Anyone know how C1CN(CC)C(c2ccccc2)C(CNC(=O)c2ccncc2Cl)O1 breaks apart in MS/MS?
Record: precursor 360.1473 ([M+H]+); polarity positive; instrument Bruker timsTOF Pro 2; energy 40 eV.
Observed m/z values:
Dominant (over 30%)	72.081 [C4H10N+] 117.070 [C9H9+] 139.990 [C6H3ClNO+] 204.139 [C13H18NO+]
Intermediate (5 to 30%)	91.054 [C7H7+] 111.995 [C5H3ClN+] 113.084 [C6H11NO+] 115.055 [C9H7+] 143.085 [C11H11+] 144.081 [C10H10N+] 158.097 [C11H12N+] 161.119 [C11H15N+]
Minor (up to 5%)	146.096 [C10H12N+] 159.104 [C11H13N+] 160.112 [C11H14N+] 172.113 [C12H14N+]
